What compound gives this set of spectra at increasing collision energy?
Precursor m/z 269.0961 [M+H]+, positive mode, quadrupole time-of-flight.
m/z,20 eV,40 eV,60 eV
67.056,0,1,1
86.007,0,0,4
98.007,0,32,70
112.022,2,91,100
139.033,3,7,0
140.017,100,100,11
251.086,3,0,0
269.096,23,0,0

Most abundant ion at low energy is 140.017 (C6H6NOS+); at high energy it is 112.022 (C5H6NS+).
Question: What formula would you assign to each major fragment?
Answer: 140.017 C6H6NOS+, 112.022 C5H6NS+, 98.007 C4H4NS+
Question: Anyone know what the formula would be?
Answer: C12H16N2O3S
Question: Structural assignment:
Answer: O=C(CCc1nccs1)NC1CCC(C(=O)O)C1
Question: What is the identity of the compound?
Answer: (1R,3S)-3-[3-(1,3-thiazol-2-yl)propanamido]cyclopentane-1-carboxylic acid
